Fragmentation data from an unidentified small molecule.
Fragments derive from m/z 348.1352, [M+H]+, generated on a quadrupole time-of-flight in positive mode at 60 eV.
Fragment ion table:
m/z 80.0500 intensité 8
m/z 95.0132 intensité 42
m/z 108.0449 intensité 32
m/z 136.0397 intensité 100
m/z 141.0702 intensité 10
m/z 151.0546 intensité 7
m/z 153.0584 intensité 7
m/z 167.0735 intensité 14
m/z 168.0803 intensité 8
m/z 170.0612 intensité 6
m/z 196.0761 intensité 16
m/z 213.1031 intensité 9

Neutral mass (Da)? 347.1270. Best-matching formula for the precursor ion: C20H18N3O3+. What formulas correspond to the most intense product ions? 213.1031 C13H13N2O+, 196.0761 C13H10NO+, 167.0735 C12H9N+, 136.0397 C7H6NO2+, 108.0449 C6H6NO+. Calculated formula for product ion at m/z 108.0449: C6H6NO+. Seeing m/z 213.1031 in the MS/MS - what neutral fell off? C7H5NO2. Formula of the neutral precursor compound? C20H17N3O3. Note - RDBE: 14. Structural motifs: amide, benzene ring, pyridine. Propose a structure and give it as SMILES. Cn1cc(C(=O)Nc2cccc(-c3ccc4c(c3)CCO4)n2)ccc1=O.
